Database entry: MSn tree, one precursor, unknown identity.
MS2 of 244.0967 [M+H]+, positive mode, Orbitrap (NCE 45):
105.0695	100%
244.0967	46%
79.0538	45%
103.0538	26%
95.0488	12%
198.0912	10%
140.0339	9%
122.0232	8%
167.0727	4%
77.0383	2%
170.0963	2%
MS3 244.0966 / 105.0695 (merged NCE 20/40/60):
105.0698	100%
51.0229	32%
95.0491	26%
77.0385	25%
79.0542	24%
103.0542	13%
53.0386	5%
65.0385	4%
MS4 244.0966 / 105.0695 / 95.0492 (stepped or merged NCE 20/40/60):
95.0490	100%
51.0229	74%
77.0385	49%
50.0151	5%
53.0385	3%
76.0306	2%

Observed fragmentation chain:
C14H14NO3+, minus C6H5NO3 gives C8H9+
Which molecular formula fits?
C14H13NO3
Enter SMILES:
Cc1ccc(-n2cc(C(=O)O)ccc2=O)cc1C
